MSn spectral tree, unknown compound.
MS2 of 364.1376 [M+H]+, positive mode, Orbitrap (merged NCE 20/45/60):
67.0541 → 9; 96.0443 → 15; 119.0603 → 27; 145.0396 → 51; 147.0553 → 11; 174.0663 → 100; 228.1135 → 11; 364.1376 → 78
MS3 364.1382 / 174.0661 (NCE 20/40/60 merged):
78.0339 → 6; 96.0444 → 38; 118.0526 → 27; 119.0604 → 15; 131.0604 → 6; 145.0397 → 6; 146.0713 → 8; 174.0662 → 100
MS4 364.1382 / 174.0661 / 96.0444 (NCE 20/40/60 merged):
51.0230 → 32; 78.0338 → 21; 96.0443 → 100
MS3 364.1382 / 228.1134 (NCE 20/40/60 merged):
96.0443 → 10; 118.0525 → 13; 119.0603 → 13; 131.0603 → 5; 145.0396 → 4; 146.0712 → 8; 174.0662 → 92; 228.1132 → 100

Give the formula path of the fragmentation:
C17H17F3N5O+, minus C8H9F3N2 gives C9H8N3O+, minus C4H2N2 gives C5H6NO+
C17H17F3N5O+, minus C4H3F3N2 gives C13H14N3O+
- Best-fit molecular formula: C17H16F3N5O
- Top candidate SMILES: c12ccccn1c(C(=O)N1CCC(n3ccc(C(F)(F)F)n3)CC1)cn2
